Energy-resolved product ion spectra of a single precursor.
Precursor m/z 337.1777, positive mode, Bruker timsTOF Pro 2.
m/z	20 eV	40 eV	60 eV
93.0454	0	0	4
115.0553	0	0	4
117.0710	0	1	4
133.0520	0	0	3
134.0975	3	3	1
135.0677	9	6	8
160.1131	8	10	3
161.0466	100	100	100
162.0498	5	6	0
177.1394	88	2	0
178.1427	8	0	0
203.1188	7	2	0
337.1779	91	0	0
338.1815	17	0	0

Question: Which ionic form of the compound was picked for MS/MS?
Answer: [M+H]+
Question: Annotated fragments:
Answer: 177.1394 C11H17N2+, 161.0466 C7H5N4O+
Question: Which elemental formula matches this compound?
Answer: C18H20N6O
Question: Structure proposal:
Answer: N(C(=O)NC1CCN(C)C1c1ccccc1)c1nc2ccccn2n1
